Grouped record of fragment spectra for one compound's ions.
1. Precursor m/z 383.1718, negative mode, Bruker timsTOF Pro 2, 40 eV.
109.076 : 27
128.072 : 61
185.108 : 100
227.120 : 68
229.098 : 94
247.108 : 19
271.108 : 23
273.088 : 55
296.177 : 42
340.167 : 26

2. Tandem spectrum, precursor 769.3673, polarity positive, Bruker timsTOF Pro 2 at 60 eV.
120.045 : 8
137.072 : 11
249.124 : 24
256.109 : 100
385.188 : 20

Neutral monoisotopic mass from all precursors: 384.1791 from 383.1718 as [M-H]-; 384.1800 from 769.3673 as [2M+H]+.
{"formula": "C20H24N4O4", "fragments": "from the [M-H]- precursor, 273.088 C14H13N2O4-; 229.098 C13H13N2O2-; 185.108 C12H13N2-; 128.072 C6H10NO2-; 109.076 C6H9N2-", "smiles": "C1CC(C(=O)O)CCN1C(=O)c1ccc(NC(=O)c2cc(CCC)n[nH]2)cc1"}
